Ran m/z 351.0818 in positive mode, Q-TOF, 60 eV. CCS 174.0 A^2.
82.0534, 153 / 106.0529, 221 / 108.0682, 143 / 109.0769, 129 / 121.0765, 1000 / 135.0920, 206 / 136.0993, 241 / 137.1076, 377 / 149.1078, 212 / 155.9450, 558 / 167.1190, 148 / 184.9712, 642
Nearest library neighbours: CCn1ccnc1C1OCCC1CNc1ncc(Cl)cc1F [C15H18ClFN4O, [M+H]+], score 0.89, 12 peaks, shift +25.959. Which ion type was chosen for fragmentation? [M+H]+. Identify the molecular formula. C15H19BrN4O. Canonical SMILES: CCn1ccnc1C1OCCC1CNc1cncc(Br)c1.
